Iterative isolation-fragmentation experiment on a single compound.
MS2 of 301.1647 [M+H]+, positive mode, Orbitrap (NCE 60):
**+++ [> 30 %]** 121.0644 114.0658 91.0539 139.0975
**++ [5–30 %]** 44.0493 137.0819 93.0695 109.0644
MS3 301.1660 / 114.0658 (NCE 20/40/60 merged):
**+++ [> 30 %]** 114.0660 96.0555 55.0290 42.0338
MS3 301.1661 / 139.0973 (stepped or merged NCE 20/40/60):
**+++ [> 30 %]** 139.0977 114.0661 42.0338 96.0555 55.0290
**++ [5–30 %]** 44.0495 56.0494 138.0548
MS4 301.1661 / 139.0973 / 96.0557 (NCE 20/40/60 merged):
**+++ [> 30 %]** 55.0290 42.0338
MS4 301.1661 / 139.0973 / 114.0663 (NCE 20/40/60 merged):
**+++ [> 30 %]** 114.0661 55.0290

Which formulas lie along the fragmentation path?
C16H21N4O2+, minus C10H10O2 gives C6H11N4+, minus C2H5N gives C4H6N3+
{"formula": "C16H20N4O2", "smiles": "n1nc2n(c1C)CCN(C(=O)CCc1ccccc1OC)C2"}
